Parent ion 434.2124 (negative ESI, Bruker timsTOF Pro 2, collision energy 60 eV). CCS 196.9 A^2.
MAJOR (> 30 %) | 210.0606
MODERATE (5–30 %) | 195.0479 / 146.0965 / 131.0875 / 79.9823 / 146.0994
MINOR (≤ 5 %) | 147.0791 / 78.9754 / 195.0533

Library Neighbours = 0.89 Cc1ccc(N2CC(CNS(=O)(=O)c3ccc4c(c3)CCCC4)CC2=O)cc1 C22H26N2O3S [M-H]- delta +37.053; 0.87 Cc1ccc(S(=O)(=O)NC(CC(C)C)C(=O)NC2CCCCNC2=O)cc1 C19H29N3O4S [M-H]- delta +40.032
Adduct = [M-H]-
Candidate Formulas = C22H33N3O4S (+1.1 ppm), C20H35F2N3OS2 (+1.6 ppm), C20H35FNO6P (+2.5 ppm); 105 CHNOPSFCl formulas within 10 ppm
Formula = C22H33N3O4S
Smiles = c1cc(S(=O)(=O)N2CCC(C(=O)NC(C(N)=O)C(C)(C)C)CC2)cc2c1CCCC2
